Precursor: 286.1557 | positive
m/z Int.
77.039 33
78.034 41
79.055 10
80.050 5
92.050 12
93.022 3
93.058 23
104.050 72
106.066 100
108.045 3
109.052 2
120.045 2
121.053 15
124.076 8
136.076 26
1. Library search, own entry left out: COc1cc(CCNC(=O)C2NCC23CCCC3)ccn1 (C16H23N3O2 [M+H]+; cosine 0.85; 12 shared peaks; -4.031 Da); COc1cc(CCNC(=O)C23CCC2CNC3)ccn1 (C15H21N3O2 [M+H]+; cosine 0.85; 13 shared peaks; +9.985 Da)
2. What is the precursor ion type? [M+H]+
3. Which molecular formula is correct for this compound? C16H19N3O2
4. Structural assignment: COc1cccc(CCNC(=O)CCc2ccncc2)n1
5. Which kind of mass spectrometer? Bruker timsTOF Pro 2
6. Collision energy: 60 eV
7. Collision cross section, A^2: 162.6
